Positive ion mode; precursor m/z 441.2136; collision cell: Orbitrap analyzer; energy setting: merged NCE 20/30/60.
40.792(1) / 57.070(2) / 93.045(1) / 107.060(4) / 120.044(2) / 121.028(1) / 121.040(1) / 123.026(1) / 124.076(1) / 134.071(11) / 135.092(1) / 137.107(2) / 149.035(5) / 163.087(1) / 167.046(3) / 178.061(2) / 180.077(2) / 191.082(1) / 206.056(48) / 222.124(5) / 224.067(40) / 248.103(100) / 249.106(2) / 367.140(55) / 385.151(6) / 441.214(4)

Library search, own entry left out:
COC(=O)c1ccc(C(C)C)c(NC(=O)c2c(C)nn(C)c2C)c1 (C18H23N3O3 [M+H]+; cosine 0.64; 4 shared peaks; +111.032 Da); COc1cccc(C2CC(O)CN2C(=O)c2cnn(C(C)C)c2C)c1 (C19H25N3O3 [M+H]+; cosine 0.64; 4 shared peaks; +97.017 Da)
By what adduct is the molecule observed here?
[M+H]+
Predicted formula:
C23H28N4O5
Top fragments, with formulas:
367.140 C19H19N4O4+; 248.103 C12H14N3O3+; 206.056 C9H8N3O3+
Proposed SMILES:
CCCCOC(=O)c1ccc(NC(=O)c2cc3c(=O)n(C)c(=O)n(C)c3n2CCC)cc1
